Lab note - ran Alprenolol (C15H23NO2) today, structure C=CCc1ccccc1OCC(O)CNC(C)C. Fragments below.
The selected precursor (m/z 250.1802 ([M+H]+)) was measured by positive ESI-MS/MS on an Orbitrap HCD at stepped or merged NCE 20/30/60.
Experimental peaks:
abundant (above 30% of base peak): 56.049 [C3H6N+], 72.081 [C4H10N+], 74.060 [C3H8NO+], 116.107 [C6H14NO+], 250.180 [C15H24NO2+]
less abundant (5-30%): 58.065 [C3H8N+], 91.054 [C7H7+], 98.096 [C6H12N+], 107.049 [C7H7O+], 147.081 [C10H11O+], 173.096 [C12H13O+]
